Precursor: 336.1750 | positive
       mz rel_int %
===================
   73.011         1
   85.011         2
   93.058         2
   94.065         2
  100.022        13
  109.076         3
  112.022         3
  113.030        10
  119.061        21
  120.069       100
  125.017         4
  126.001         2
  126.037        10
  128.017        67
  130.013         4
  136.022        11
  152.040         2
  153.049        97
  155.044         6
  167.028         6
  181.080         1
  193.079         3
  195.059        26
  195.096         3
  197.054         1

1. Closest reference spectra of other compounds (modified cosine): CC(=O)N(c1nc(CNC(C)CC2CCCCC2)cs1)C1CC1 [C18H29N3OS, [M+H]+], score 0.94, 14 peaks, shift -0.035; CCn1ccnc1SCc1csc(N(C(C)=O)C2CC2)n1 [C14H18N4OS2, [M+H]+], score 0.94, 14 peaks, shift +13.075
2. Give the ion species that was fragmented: [M+H]+
3. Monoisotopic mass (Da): 335.1667
4. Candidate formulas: C12H20F3N7O (-1.3 ppm), C17H25N3O2S (+2.9 ppm), C10H25F3N5O2P (-6.2 ppm); 35 CHNOPSFCl formulas within 10 ppm
5. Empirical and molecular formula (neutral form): C17H25N3O2S
6. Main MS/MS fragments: 195.059 C9H11N2OS+; 153.049 C7H9N2S+; 100.022 C4H6NS+
7. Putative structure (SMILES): CC(=O)N(c1nc(CN(CC2CCOC2)C2CC2)cs1)C1CC1
8. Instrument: Bruker timsTOF Pro 2
9. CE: 40 eV
10. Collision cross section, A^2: 175.2
